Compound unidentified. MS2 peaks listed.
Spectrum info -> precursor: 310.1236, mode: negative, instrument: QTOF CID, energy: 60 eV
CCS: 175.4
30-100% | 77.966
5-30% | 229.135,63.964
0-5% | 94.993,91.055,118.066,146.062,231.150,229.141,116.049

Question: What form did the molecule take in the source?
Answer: [M-H]-
Question: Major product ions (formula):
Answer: 229.135 C14H17N2O-, 94.993 H3N2O2S-, 91.055 C7H7-, 77.966 NO2S-, 63.964 O2S-
Question: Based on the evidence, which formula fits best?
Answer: C14H21N3O3S
Question: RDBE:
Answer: 6
Question: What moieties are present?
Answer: amide; sulfonamide; benzene ring; piperidine
Question: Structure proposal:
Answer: Cc1ccc(CNC(=O)C2CCN(S(N)(=O)=O)CC2)cc1
